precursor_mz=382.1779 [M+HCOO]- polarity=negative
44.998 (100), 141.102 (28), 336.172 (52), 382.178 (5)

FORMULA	C17H24FN3O3
SMILES	CCOc1ccc(CNC(=O)N2CCCC(C(=O)NC)C2)cc1F
INSTRUMENT	Orbitrap ID-X
COLLISION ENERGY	NCE 15%
